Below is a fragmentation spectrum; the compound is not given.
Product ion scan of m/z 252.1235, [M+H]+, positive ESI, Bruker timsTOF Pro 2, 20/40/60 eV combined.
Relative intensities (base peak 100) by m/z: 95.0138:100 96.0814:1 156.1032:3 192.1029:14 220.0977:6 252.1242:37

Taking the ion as [M+H]+, the neutral mass is 252.1235 - 1.0073 = 251.1162 Da.
9 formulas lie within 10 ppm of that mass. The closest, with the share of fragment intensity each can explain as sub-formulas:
C13H17NO4 +1.9 ppm, 100%
C10H18FNO5 -2.7 ppm, 19%
C8H18ClN5O2 +5.3 ppm, 19%
C7H18N5O3P +6.0 ppm, 17%
C11H14FN5O -8.0 ppm, 12%
Looks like C13H17NO4 is the answer: fragments fit, +1.9 ppm, RDBE 6.
Can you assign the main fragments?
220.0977 C12H14NO3+, loss of methanol (CH4O)
192.1029 C11H14NO2+, loss of C2H4O2
95.0138 C5H3O2+, loss of C8H15NO2
Fragment-to-structure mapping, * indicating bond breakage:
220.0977 *C(=O)C1CCN(C(=O)c2ccoc2)CC1C
192.1029 *C1CCN(C(=O)c2ccoc2)CC1C
95.0138 *C(=O)c1ccoc1
This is methyl 1-(furan-3-carbonyl)-3-methylpiperidine-4-carboxylate (C13H17NO4): CC1CN(C(=O)c2ccoc2)CCC1C(=O)OC
